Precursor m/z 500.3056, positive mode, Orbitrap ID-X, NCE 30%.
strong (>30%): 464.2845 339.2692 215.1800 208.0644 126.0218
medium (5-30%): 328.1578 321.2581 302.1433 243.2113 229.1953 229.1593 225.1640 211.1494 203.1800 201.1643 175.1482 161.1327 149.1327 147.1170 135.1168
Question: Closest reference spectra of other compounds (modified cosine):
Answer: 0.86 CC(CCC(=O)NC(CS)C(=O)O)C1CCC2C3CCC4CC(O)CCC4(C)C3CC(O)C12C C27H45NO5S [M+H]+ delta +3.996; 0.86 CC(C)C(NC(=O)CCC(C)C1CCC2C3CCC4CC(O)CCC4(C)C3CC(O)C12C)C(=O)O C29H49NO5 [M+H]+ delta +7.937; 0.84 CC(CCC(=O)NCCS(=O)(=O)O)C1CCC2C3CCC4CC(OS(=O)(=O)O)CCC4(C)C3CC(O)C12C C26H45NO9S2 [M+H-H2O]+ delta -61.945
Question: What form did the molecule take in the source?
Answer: [M+H]+
Question: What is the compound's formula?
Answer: C26H45NO6S
Question: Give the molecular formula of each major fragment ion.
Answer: 464.2845 C26H42NO4S+; 339.2692 C24H35O+; 215.1800 C16H23+; 208.0644 C7H14NO4S+; 126.0218 C2H8NO3S+
Question: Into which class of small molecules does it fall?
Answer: Lipids and lipid-like molecules > Steroids and steroid derivatives > Bile acids, alcohols and derivatives
Question: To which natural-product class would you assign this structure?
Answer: Terpenoids; Steroids
Question: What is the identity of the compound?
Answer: Taurodeoxycholic acid
Question: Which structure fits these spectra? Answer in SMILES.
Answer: CC(CCC(=O)NCCS(=O)(=O)O)C1CCC2C3CCC4CC(O)CCC4(C)C3CC(O)C12C
Question: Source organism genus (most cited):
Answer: Homo
